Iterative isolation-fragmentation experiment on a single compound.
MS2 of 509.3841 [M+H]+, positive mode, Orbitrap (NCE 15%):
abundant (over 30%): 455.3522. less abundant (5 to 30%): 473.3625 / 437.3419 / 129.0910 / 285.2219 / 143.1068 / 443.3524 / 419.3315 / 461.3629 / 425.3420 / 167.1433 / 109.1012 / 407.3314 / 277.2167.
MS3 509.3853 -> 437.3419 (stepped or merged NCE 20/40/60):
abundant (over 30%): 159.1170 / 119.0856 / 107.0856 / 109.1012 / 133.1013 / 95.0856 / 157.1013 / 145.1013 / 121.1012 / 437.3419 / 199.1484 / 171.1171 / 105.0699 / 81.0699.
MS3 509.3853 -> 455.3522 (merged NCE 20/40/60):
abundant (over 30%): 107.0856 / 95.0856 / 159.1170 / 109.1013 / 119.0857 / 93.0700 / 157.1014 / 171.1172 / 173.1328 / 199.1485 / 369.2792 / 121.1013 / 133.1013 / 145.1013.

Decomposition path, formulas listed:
C30H53O6+ -(H8O4)-> C30H45O2+
C30H53O6+ -(H6O3)-> C30H47O3+
What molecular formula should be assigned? C30H52O6
What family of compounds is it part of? Prenol lipids / Triterpenoids
What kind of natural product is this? Terpenoids > Triterpenoids
Proposed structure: OC1C(O)CC2(C)C3=C(CCC2C1(C)C)C1(C)CCC(C(CO)CCC(O)C(C)(C)O)C1(C)C(O)C3
Compound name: Fasciculol C
Which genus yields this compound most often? Psilocybe
